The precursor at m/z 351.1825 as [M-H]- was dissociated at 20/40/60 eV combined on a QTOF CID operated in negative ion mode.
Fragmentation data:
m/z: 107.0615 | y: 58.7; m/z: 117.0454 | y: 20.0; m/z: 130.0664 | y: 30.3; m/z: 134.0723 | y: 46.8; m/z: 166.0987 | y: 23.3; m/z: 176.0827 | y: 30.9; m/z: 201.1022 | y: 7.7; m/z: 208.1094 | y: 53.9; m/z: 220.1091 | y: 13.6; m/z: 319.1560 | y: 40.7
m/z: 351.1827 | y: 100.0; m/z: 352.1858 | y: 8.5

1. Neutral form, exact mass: 352.1899
2. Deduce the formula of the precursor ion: C20H23N4O2-
3. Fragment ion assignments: 319.1560 C19H19N4O-; 208.1094 C10H14N3O2-; 176.0827 C9H10N3O-; 166.0987 C8H12N3O-; 134.0723 C7H8N3-; 130.0664 C9H8N-; 117.0454 C7H5N2-; 107.0615 C6H7N2-
4. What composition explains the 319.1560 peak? C19H19N4O-
5. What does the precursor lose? CH4O (methanol) to 319.1560
6. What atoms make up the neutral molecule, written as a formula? C20H24N4O2
7. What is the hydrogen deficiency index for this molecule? 11
8. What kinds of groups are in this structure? amide, methoxy, benzene ring, indole, pyrrolidine, imidazole
9. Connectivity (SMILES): COC1CC(c2ncc[nH]2)N(C(=O)CCc2c[nH]c3c(C)cccc23)C1
10. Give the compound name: 1-[(4R)-2-(1H-imidazol-2-yl)-4-methoxypyrrolidin-1-yl]-3-(7-methyl-1H-indol-3-yl)propan-1-one
